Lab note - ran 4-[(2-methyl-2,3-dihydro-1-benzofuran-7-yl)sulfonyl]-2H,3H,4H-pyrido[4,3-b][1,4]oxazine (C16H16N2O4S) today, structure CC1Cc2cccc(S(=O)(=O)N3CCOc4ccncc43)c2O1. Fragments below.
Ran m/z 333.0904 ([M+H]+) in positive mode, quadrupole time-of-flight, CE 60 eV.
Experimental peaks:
dominant (over 30%): 135.056 [C7H7N2O+] 109.053 [C6H7NO+]
intermediate (5 to 30%): 95.037 [C5H5NO+] 121.040 [C6H5N2O+] 80.050 [C5H6N+] 94.029 [C5H4NO+] 108.045 [C6H6NO+] 81.058 [C5H7N+]
